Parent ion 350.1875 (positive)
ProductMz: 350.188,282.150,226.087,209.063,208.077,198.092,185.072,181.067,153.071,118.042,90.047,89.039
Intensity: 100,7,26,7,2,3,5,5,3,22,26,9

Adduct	[M+H]+
Formula	C21H23N3O2
Fragments	226.087 C14H12NO2+, 90.047 C7H6+, 89.039 C7H5+
Smiles	CC(C)(C)c1ccc(O)c(NC(=O)c2cccc(Cn3ccnc3)c2)c1
Instrument	Bruker timsTOF Pro 2
Collision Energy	stepped 20/40/60 eV
Ccs	202.7
